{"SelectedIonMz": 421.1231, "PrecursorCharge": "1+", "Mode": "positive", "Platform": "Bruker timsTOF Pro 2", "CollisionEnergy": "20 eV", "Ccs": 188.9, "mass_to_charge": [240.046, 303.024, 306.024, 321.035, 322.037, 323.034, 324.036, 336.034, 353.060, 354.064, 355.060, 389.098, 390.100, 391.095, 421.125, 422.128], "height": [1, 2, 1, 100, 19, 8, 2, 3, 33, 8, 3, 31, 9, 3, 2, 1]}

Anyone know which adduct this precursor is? [M+H]+. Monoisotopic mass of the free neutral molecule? 420.1155. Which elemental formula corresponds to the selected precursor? C20H22FN2O5S+. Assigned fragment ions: 389.098 C19H18FN2O4S+; 353.060 C15H14FN2O5S+; 321.035 C14H10FN2O4S+. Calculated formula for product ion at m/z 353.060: C15H14FN2O5S+. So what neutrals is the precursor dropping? CH4O (methanol) to 389.098. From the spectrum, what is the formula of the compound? C20H21FN2O5S. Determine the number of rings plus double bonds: 11. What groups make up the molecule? ester, amide, methoxy, sulfonamide, benzene ring, aryl fluoride. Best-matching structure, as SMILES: COC(=O)c1ccc(F)c(NC(=O)c2cccc(S(=O)(=O)NC3CCCC3)c2)c1.
